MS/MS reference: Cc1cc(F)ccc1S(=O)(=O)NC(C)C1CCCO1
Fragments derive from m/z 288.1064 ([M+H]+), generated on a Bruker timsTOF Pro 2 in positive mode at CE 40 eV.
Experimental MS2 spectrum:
strong (over 30%) at m/z 99.081 [C6H11O+] / 109.046 [C7H6F+].
medium (5 to 30%) at m/z 79.054 [C6H7+] / 81.070 [C6H9+] / 83.029 / 98.098 [C6H12N+].
weak (up to 5%) at m/z 70.065 [C4H8N+] / 82.065 [C5H8N+] / 173.007 [C7H6FO2S+].
Ion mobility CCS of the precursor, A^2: 157.5
